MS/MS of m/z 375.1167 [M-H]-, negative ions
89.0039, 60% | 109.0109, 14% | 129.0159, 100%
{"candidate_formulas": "C19H24ClF3S (+0.1 ppm), C14H24N4O4S2 (+0.2 ppm), C19H18F2N2O4 (+1.4 ppm), C12H24O13 (+6.1 ppm); 131 CHNOPSFCl formulas within 10 ppm", "formula": "C19H18F2N2O4", "fragments": "129.0159 C6H3F2O-", "rdbe": "11", "smiles": "Cc1c(NC(=O)c2c(O)cc(F)cc2F)cccc1C(=O)N1CCOCC1", "instrument": "Bruker timsTOF Pro 2", "collision_energy": "60 eV", "ccs": "188.1"}
